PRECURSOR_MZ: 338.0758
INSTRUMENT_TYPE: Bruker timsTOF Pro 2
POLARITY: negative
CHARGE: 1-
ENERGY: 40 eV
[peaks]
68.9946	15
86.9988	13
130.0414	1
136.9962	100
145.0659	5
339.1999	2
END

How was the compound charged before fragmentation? [M-H]-. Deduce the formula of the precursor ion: C15H11F3N3O3-. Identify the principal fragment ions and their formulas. 145.0659 C10H9O-, 136.9962 C3F3N2O-, 68.9946 CF3-. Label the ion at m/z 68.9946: CF3-. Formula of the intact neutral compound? C15H12F3N3O3. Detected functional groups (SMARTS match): amide; benzene ring; furan; trifluoromethyl. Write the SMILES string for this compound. CCc1ccc2occ(C(=O)NCc3noc(C(F)(F)F)n3)c2c1.
